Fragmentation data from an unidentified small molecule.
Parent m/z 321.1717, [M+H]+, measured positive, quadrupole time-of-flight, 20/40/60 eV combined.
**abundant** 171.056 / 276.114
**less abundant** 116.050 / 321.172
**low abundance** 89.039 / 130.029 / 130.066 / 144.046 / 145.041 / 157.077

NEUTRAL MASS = 320.1637
PRECURSOR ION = C19H21N4O+
FRAGMENTS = 276.114 C17H14N3O+, 171.056 C10H7N2O+, 157.077 C10H9N2+, 144.046 C9H6NO+, 116.050 C8H6N+
NEUTRAL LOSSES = C2H7N (dimethylamine or ethylamine) to 276.114
FORMULA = C19H20N4O
RDBE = 12
GROUPS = amide; tertiary amine; benzene ring; pyrazole
SMILES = CN(C)Cc1ccccc1NC(=O)c1ccccc1-n1cccn1
NAME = N-{2-[(dimethylamino)methyl]phenyl}-2-(1H-pyrazol-1-yl)benzamide
